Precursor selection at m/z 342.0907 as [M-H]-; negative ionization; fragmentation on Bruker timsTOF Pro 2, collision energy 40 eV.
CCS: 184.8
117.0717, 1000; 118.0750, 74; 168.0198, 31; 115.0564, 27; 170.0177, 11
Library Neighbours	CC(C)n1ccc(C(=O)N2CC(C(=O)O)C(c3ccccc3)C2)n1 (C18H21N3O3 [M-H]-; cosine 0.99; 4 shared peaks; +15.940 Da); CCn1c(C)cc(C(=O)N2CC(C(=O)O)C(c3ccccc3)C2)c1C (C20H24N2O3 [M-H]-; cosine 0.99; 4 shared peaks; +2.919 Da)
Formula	C19H18ClNO3
Groups	carboxylic acid; amide; benzene ring; pyrrolidine; aryl chloride
Smiles	Cc1c(Cl)cccc1C(=O)N1CC(C(=O)O)C(c2ccccc2)C1
